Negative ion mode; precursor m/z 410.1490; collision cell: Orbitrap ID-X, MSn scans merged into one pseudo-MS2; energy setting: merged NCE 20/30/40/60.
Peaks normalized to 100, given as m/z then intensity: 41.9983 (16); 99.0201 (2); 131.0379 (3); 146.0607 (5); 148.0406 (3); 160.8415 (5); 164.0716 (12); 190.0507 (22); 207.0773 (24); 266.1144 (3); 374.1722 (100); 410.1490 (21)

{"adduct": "[M+Cl]-", "neutral_mass": "375.1794", "candidate_formulas": "C18H31FNO2PS (-0.3 ppm), C19H25N3O5 (+0.5 ppm), C25H23F2N (-0.7 ppm), C13H26N7O4P (+3.2 ppm), C14H25F4N3O4 (+3.9 ppm); 34 CHNOPSFCl formulas within 5 ppm", "formula": "C19H25N3O5", "smiles": "COc1cccc(C(=O)NCC(=O)NC2CCC(=O)NC2C2CCCO2)c1", "name": "2-[(3-methoxyphenyl)formamido]-N-[6-oxo-2-(oxolan-2-yl)piperidin-3-yl]acetamide"}
